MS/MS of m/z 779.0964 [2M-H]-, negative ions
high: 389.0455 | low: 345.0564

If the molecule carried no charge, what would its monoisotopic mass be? 390.0522
Formula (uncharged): C17H14N2O7S
Identified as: 7-(2-oxo-2,3-dihydro-1H-indole-5-sulfonamido)-2,3-dihydro-1,4-benzodioxine-6-carboxylic acid
Candidate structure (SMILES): O=C1Cc2cc(S(=O)(=O)Nc3cc4c(cc3C(=O)O)OCCO4)ccc2N1
Which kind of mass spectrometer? Bruker timsTOF Pro 2
Collision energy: 40 eV
Collision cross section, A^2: 252.8
